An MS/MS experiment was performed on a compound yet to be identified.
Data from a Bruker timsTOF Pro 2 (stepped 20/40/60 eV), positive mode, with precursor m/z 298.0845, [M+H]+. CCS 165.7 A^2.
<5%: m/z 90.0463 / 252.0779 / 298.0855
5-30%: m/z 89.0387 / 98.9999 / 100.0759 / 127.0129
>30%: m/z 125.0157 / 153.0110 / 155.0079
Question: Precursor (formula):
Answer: C14H17ClNO4+
Question: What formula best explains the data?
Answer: C14H16ClNO4
Question: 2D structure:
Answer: Cc1cc(C(=O)NC2(C(=O)O)CCOCC2)ccc1Cl
